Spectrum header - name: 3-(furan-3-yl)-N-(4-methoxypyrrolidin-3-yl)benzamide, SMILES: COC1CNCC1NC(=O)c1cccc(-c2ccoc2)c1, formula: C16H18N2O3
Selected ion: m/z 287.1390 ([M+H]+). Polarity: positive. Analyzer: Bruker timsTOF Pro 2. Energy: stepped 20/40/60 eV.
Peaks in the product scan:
mass = [89.0392,100.0761,115.0550,143.0499,171.0448,188.0718,255.1134,287.1397]
rel = [61,48,1000,313,880,120,272,838]
